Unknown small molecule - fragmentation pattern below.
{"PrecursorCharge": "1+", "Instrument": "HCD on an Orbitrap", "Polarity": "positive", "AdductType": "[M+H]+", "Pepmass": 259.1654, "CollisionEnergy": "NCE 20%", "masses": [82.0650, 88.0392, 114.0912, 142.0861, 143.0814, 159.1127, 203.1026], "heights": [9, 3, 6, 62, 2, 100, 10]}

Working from [M+H]+: M = 259.1654 - 1.0073 = 258.1581 Da.
2 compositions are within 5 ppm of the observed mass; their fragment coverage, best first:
C12H22N2O4 +0.6 ppm, 100%
C13H18N6 -4.5 ppm, 5%
C13H18N6 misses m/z 159.1127; C12H22N2O4 gets it as C7H15N2O2+.
Fragment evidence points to C12H22N2O4; deviation +0.6 ppm, 3 rings plus double bonds.
Formulas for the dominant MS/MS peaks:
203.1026 C8H15N2O4+, loss of butene (C4H8)
159.1127 C7H15N2O2+, loss of C5H8O2 (Boc group as isobutene + CO2)
142.0861 C7H12NO2+, loss of C5H11NO2
114.0912 C6H12NO+, loss of C6H11NO3
82.0650 C5H8N+, loss of C7H15NO4
Rough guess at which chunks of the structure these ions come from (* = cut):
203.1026 *OC(=O)N1CCC(N)CC1C(=O)OC
159.1127 *N1CCC(N)CC1C(=O)OC
This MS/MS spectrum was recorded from O=C(OC)C1CC(N)CCN1C(=O)OC(C)(C)C, which has the formula C12H22N2O4.
Be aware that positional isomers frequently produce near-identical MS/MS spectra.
